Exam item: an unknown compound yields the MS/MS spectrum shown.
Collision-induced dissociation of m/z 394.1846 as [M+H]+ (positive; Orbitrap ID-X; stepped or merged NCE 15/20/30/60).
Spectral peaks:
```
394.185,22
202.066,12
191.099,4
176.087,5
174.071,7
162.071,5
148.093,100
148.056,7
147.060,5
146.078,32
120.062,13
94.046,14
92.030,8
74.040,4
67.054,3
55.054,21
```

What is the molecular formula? C19H22F3N5O
Which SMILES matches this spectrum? c1cc(F)ccc1-n1nnc(C(=O)NC2CCN(CC(F)F)CC2)c1C1CC1
